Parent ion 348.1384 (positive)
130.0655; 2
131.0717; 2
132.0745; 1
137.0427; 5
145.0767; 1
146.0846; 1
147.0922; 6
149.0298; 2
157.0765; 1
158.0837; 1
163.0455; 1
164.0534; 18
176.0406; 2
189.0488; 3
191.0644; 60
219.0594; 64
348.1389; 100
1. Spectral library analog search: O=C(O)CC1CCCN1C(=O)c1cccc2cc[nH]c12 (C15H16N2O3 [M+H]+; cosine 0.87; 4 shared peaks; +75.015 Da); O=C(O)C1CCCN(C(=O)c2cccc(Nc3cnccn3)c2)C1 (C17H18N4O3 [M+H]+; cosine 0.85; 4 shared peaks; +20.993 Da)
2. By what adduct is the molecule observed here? [M+H]+
3. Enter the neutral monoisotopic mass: 347.1304
4. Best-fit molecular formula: C17H21N3O3S
5. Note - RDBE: 9
6. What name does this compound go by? 1-{2-[(3-cyano-4,5,6-trimethylpyridin-2-yl)sulfanyl]acetyl}piperidine-4-carboxylic acid
7. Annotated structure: Cc1nc(SCC(=O)N2CCC(C(=O)O)CC2)c(C#N)c(C)c1C
8. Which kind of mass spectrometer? Bruker timsTOF Pro 2
9. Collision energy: 20/40/60 eV combined
10. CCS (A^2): 186.3
